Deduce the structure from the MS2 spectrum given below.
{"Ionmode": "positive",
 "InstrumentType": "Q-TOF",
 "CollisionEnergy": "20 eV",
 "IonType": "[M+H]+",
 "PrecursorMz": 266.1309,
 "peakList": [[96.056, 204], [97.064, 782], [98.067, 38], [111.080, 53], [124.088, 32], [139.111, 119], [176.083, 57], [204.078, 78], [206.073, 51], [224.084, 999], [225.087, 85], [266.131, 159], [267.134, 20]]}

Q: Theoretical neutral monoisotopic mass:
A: 265.1227
Q: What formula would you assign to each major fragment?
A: 224.084 C10H11FN3O2+; 204.078 C10H10N3O2+; 139.111 C9H15O+
Q: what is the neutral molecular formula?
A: C13H16FN3O2
Q: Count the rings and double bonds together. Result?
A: 7
Q: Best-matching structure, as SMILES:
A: c1nc(COc2ccc(F)cc2OC(C)C)n(C)n1
